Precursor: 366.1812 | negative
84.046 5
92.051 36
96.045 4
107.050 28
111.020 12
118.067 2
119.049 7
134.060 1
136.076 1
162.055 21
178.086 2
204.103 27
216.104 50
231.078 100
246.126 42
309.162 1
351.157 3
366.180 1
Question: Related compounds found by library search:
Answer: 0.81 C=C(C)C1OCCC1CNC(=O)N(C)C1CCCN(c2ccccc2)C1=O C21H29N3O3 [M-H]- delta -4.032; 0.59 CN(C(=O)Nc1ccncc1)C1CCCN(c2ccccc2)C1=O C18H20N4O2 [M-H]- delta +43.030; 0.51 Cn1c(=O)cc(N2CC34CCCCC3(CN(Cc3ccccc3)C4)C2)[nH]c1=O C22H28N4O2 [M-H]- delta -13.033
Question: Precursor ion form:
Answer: [M-H]-
Question: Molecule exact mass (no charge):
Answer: 367.1896
Question: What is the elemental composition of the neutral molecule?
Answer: C21H25N3O3
Question: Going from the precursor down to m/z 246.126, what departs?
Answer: C8H8O
Question: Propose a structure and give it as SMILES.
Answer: CN(C(=O)NCCc1cccc(O)c1)C1CCCN(c2ccccc2)C1=O
Question: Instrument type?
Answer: Bruker timsTOF Pro 2
Question: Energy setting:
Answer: 40 eV
Question: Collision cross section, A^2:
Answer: 195.8
